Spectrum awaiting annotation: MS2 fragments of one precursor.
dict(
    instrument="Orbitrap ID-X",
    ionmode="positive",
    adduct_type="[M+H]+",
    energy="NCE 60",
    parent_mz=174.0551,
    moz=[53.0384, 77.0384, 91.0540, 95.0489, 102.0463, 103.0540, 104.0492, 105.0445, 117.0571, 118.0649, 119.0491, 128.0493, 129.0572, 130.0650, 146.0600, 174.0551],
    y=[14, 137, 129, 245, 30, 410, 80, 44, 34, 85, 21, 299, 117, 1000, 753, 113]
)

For [M+H]+ the neutral molecule weighs 174.0551 - 1.0073 = 173.0478.
Candidate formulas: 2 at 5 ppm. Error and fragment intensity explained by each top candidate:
C10H7NO2 +0.8 ppm, 99%
C5H10F3NS -4.5 ppm, 0%
m/z 130.0650 fits C9H8N+ from C10H7NO2 but has no sub-formula in C5H10F3NS.
Consensus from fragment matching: C10H7NO2 (+0.8 ppm error, RDBE 8).
Peak-by-peak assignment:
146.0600 C9H8NO+, loss of carbon monoxide (CO)
130.0650 C9H8N+, loss of carbon dioxide (CO2)
129.0572 C9H7N+, loss of CHO2
128.0493 C9H6N+, loss of formic acid (or H2O + CO) (CH2O2)
77.0384 C6H5+, loss of C4H3NO2; phenyl
Product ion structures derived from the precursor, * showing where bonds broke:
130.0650 *c1ccnc2ccccc12
129.0572 *c1ccnc2ccccc12
128.0493 *c1ccnc2ccccc12
What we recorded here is Quinoline-4-carboxylic acid, with formula C10H7NO2 and SMILES O=C(O)c1ccnc2ccccc12.
What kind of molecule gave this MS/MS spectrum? Organoheterocyclic compounds > Quinolines and derivatives > Quinoline carboxylic acids
